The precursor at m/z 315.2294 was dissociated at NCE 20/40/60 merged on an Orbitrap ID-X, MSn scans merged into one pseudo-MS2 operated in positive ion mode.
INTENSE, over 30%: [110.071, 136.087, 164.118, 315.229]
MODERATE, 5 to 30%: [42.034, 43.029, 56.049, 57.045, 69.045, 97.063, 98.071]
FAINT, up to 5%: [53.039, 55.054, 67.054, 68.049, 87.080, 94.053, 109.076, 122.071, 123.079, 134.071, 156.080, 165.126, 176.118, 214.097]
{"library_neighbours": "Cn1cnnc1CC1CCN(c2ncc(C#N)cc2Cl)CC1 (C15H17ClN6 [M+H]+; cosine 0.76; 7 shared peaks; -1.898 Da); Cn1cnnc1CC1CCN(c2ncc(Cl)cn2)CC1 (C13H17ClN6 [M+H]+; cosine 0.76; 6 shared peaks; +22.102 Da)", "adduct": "[M+H]+", "formula": "C17H26N6", "precursor_ion": "C17H27N6+", "fragments": "164.118 C9H14N3+; 136.087 C7H10N3+; 134.071 C7H8N3+; 110.071 C5H8N3+; 98.071 C4H8N3+; 97.063 C4H7N3+; 56.049 C3H6N+; 42.034 C2H4N+", "smiles": "CC(C)Cc1cc(N2CCC(Cc3nncn3C)CC2)ncn1"}
